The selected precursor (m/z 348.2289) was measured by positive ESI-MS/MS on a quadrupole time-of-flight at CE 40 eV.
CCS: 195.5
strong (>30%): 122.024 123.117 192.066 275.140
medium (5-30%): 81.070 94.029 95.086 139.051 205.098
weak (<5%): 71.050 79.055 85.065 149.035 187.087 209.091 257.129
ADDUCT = [M+H]+
NEUTRAL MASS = 347.2209
PRECURSOR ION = C19H30N3O3+
FRAGMENTS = 275.140 C15H19N2O3+; 205.098 C11H13N2O2+; 192.066 C10H10NO3+; 139.051 C6H7N2O2+; 123.117 C9H15+; 122.024 C6H4NO2+; 94.029 C5H4NO+; 81.070 C6H9+
FORMULA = C19H29N3O3
RDBE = 7
GROUPS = amide, secondary amine, pyridine, piperidine
SMILES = CC1(C)CC(NC(=O)c2ccnc(OC3CCOC3)c2)CC(C)(C)N1
